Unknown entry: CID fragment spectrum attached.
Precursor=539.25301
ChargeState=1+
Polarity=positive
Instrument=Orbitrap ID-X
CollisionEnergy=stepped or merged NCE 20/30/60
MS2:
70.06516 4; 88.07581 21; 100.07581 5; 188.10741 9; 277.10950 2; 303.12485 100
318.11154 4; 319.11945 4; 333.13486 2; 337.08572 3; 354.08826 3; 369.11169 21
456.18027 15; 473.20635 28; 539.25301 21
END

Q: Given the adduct [M+H]+, what is the neutral mass? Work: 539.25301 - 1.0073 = 538.2457 Da.
Taking C28H35ClN6O3 from the 187 candidates at 5 ppm (-0.3 ppm error, RDBE 14).
With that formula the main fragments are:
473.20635 C23H30ClN6O3+, loss of C5H6
456.18027 C23H27ClN5O3+, loss of C5H9N
369.11169 C19H18ClN4O2+, loss of C9H18N2O
303.12485 C18H15N4O+, loss of C10H21ClN2O2
88.07581 C4H10NO+, loss of C24H26ClN5O2
Annotation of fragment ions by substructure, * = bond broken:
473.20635 *C(Nc1nc(Nc2ccc3c(c2OC)CCC(N2CCOCC2)CC3)ncc1Cl)C(*)C(N)=O
369.11169 *Oc1c(Nc2ncc(Cl)c(*)n2)ccc2c1CCC(N1CCOCC1)CC2
88.07581 *N1CCOCC1
With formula C28H35ClN6O3, the structure that explains the spectrum is COc1c(Nc2ncc(Cl)c(NC3C4C=CC(C4)C3C(N)=O)n2)ccc2c1CCC(N1CCOCC1)CC2.
